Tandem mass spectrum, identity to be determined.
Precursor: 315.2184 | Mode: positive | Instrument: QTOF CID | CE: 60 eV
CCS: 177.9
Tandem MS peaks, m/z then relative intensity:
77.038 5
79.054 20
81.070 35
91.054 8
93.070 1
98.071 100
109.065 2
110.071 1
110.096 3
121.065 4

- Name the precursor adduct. [M+H]+
- Which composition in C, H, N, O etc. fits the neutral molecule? C18H26N4O
- Write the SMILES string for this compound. Cc1cccc(OC2CCCCC2NCc2nnc(C)n2C)c1
- Which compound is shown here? N-[(4,5-dimethyl-4H-1,2,4-triazol-3-yl)methyl]-2-(3-methylphenoxy)cyclohexan-1-amine
